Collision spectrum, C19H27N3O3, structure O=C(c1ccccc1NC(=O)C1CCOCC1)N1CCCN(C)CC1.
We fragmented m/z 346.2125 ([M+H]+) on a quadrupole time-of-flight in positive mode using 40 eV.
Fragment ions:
strong (>30%): 115.124 [C6H15N2+] 214.087 [C13H12NO2+] 232.098 [C13H14NO3+]
medium (5-30%): 83.050 [C5H7O+] 120.045 [C7H6NO+] 186.056 [C11H8NO2+] 186.092 [C12H12NO+] 188.071 [C11H10NO2+]
Ion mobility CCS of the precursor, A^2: 179.5
